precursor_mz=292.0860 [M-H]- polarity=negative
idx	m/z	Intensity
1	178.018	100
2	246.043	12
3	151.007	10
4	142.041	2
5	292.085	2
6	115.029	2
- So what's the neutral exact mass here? 293.0931
- Top-ranked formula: C14H16ClN3O2
- Which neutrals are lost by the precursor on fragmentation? C2H6O (ethanol) to 246.043
- RDB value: 8
- Substructures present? ester; benzene ring; pyrimidine; aryl chloride
- Give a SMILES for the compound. O=C(OCC)C(C)CNc1ncnc2cc(Cl)ccc12
- MS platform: Bruker timsTOF Pro 2
- CE: 20/40/60 eV combined
